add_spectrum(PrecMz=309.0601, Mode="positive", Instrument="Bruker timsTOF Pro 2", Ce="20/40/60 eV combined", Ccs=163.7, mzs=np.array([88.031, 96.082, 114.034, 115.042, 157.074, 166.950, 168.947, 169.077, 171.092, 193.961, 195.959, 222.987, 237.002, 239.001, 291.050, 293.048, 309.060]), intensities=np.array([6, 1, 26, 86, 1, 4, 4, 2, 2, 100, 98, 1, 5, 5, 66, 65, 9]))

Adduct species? [M+H]+. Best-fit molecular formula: C14H17BrN2O. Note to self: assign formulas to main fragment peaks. 291.050 C14H16BrN2+, 237.002 C10H10BrN2+, 193.961 C8H5BrN+, 166.950 C7H4Br+, 115.042 C8H5N+, 114.034 C8H4N+. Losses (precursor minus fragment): H2O (water) to 291.050. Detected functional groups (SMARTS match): alcohol; tertiary amine; nitrile; benzene ring; aryl bromide. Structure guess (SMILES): CN(Cc1ccc(C#N)cc1Br)CC(O)C1CC1. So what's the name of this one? 3-bromo-4-{[(2-cyclopropyl-2-hydroxyethyl)(methyl)amino]methyl}benzonitrile.
